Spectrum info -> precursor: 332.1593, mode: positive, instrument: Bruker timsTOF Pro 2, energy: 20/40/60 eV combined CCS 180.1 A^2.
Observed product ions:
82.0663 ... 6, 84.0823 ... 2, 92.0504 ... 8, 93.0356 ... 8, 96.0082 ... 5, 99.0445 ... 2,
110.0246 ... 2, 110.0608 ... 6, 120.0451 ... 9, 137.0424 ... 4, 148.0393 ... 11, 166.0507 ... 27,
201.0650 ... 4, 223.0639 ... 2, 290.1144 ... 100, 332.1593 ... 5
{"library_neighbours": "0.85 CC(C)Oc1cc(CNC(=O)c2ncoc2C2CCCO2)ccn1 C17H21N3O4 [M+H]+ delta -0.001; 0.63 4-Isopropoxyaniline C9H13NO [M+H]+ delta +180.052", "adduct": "[M+H]+", "candidate_formulas": "C17H21N3O4 (-3.6 ppm), C9H23ClFN7O3 (-4.4 ppm), C11H27Cl2N5O2 (-6.5 ppm), C11H27FN3O3PS (+7.7 ppm), C20H20F3N (-8.3 ppm); 43 CHNOPSFCl formulas within 10 ppm", "formula": "C17H21N3O4", "precursor_ion": "C17H22N3O4+", "fragments": "290.1144 C14H16N3O4+; 148.0393 C8H6NO2+; 120.0451 C7H6NO+; 93.0356 C6H5O+; 92.0504 C6H6N+", "smiles": "C1CC1C(=O)N1CCN(C(=O)c2ccc(C(=O)O)cn2)C(C)(C)C1"}
